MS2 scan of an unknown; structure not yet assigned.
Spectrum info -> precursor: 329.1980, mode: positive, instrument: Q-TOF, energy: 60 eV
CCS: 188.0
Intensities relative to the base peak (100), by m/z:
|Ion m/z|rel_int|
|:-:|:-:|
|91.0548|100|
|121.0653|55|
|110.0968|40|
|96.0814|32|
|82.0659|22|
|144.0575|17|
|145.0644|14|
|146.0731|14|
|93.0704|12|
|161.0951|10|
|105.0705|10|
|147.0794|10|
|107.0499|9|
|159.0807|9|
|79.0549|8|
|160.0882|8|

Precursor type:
[M+H]+
Which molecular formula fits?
C18H24N4O2
Substructure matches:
amide, methoxy, benzene ring, piperidine
Inferred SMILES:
COc1ccccc1CC1CCN(C(=O)C(C)n2cncn2)CC1
